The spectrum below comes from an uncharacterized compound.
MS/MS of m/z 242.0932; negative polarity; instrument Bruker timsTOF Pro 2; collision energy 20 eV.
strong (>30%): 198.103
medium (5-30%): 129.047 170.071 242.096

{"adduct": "[M-H]-", "formula": "C13H13N3O2", "groups": "carboxylic acid, benzene ring, pyrrolidine, pyrimidine", "smiles": "O=C(O)C1CCCN1c1ncnc2ccccc12"}
